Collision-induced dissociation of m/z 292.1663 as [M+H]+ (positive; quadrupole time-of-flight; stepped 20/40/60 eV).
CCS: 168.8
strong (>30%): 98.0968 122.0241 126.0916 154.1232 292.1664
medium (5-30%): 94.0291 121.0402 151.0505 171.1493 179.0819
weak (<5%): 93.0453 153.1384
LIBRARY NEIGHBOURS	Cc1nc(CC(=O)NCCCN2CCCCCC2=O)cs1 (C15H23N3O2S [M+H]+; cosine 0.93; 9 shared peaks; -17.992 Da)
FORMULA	C15H21N3O3
FRAGMENTS	154.1232 C9H16NO+; 122.0241 C6H4NO2+; 98.0968 C6H12N+
GROUPS	amide, lactam, pyridine
SMILES	O=C(NCCCN1CCCCCC1=O)c1cccnc1O
NAME	2-hydroxy-N-[3-(2-oxoazepan-1-yl)propyl]pyridine-3-carboxamide
